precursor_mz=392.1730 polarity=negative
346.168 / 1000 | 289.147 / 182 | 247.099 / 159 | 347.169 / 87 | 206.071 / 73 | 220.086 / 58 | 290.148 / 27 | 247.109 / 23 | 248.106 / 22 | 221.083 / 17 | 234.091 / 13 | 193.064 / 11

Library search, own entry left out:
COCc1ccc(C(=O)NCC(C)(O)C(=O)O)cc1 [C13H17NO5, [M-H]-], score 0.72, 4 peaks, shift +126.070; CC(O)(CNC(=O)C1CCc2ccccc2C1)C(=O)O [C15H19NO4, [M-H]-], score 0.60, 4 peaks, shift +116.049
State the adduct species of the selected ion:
[M+HCOO]-
What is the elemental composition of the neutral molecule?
C20H21N5O
What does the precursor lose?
CH2O2 (formic acid from the adduct) to 346.168
Substructures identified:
amide; nitrile; benzene ring; pyridine; piperidine; imidazole
Annotated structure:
CNC(=O)C1CCCN(c2cc(C)c(C#N)c3nc4ccccc4n23)C1
Instrument:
Bruker timsTOF Pro 2
Collision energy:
20/40/60 eV combined
CCS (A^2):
196.5
